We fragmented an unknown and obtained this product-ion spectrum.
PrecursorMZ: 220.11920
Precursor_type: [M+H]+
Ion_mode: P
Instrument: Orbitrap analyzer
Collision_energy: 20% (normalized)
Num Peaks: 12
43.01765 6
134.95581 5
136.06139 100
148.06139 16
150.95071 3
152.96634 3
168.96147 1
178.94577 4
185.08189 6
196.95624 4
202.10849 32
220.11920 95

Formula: C10H13N5O
Np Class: Alkaloids > Pseudoalkaloids > Purine alkaloids
Name: trans-Zeatin
Smiles: CC(=CCNc1ncnc2nc[nH]c12)CO
Reported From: Zea mays, Solanum lycopersicum, Arabidopsis thaliana, among others
